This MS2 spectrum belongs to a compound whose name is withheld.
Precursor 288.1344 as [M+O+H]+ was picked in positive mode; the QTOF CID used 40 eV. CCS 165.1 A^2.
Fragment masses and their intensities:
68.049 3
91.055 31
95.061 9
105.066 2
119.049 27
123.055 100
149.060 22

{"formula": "C15H17N3O2", "rdbe": "9", "groups": "tertiary amine; benzene ring", "smiles": "c1ccc2c(c1)CN(Cc1nc(C3CC3)no1)CCO2"}
